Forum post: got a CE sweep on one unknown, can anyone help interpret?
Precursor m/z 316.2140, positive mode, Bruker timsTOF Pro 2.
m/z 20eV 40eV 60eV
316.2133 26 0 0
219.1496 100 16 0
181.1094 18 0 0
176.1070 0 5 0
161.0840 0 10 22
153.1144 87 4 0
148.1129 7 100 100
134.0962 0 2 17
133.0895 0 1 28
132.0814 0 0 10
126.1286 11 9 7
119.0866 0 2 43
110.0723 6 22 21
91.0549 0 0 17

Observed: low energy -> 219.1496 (C13H19N2O+) base peak; high energy -> 148.1129 (C10H14N+) base peak.
Adduct: [M+H]+
Fragments: 219.1496 C13H19N2O+; 181.1094 C8H13N4O+; 161.0840 C8H9N4+; 153.1144 C7H13N4+; 148.1129 C10H14N+; 134.0962 C9H12N+; 133.0895 C9H11N+; 132.0814 C9H10N+
Formula: C17H25N5O
Smiles: Cc1cc(C)c(NC(=O)CN(C)Cc2nnc(C)n2C)c(C)c1
